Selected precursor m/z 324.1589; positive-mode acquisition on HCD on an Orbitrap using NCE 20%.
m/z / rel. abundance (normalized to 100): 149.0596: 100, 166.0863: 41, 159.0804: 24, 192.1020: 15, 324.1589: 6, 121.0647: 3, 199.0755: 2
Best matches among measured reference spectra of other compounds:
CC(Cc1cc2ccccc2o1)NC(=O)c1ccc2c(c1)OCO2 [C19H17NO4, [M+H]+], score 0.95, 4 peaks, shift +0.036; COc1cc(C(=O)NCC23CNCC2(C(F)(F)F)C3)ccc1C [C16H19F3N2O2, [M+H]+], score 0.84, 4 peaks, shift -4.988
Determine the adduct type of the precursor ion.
[M+H]+
Which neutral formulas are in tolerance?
C18H23F2NS (-0.9 ppm), C20H21NO3 (-1.6 ppm), C12H23ClFN5O2 (-2.5 ppm), C13H21N7OS (-3.7 ppm), C13H27ClN3O2P (-4.1 ppm); 18 CHNOPSFCl formulas within 5 ppm
Which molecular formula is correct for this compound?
C20H21NO3
Parent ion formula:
C20H22NO3+
Give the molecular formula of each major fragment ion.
166.0863 C9H12NO2+; 159.0804 C11H11O+; 149.0596 C9H9O2+
Inferred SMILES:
c1cccc2cc(CC(C)NC(=O)c3ccccc3OCC)oc12
